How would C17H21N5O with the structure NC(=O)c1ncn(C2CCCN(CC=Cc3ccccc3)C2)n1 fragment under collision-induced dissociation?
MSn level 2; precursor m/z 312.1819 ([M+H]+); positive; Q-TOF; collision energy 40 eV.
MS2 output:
masses: [91.0549,115.0548,117.0705]
heights: [13,34,100]
assignment: ["C7H7+","C9H7+","C9H9+"]
